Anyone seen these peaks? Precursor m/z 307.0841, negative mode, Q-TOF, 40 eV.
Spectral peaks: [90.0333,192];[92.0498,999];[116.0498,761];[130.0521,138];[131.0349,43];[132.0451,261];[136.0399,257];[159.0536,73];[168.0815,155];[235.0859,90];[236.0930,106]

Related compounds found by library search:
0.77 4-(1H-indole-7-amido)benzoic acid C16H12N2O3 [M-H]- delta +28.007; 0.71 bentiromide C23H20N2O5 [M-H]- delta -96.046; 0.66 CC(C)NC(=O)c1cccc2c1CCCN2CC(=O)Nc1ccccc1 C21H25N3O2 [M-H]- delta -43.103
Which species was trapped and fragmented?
[M-H]-
Anyone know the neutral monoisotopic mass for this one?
308.0909
Which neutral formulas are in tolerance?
C16H12N4O3 (+1.4 ppm), C10H18Cl2N6O (-1.7 ppm), C7H18ClFN4O6 (+4.8 ppm), C8H16F4N4O2S (-5.3 ppm); 56 CHNOPSFCl formulas within 10 ppm
Empirical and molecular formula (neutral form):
C16H12N4O3
Give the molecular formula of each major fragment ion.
136.0399 C7H6NO2-; 132.0451 C8H6NO-; 92.0498 C6H6N-; 90.0333 C6H4N-
Neutral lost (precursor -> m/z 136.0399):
C9H5N3O
Which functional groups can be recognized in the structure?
carboxylic acid, amide, benzene ring
In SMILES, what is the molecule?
O=C(O)c1cccc(NC(=O)c2cn(-c3ccccc3)nn2)c1
